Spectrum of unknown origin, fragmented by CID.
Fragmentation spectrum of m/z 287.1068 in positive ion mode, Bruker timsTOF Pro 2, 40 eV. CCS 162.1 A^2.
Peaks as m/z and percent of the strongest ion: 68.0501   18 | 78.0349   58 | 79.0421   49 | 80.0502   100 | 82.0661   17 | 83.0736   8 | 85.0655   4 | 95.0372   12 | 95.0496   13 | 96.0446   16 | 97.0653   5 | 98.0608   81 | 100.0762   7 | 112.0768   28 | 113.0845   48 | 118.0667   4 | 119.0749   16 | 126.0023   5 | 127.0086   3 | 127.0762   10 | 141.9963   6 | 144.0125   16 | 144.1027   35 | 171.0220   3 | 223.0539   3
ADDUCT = [M+H]+
NEUTRAL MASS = 286.0987
PRECURSOR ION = C12H19N2O4S+
FORMULA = C12H18N2O4S
SMILES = COCC1CC(OC)CN1S(=O)(=O)c1cccnc1
